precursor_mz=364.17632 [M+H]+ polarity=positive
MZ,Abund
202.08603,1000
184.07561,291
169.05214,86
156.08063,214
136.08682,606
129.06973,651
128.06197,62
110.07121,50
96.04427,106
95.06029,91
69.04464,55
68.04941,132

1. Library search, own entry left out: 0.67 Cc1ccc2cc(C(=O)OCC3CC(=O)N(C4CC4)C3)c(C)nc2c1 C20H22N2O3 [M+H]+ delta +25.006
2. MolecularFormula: C20H21N5O2
3. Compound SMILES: Cc1cccc(Oc2ccc(C(=O)NC3CCc4nnc(C)n4C3)nc2)c1
4. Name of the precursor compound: N-{3-methyl-5H,6H,7H,8H-[1,2,4]triazolo[4,3-a]pyridin-6-yl}-5-(3-methylphenoxy)pyridine-2-carboxamide
5. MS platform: Orbitrap ID-X
6. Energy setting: NCE 60
